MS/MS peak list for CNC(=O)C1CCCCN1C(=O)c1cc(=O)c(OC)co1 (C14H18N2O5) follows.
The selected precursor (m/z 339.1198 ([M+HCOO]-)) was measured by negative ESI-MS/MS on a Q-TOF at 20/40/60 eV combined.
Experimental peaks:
s >30%: 125.0240 [C6H5O3-],167.0821 [C8H11N2O2-],278.0909 [C13H14N2O5-],293.1148 [C14H17N2O5-]
m 5-30%: 82.0055 [C4H2O2-],110.0001 [C5H2O3-],208.0863 [C10H12N2O3-],209.0929 [C10H13N2O3-]
CCS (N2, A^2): 173.3
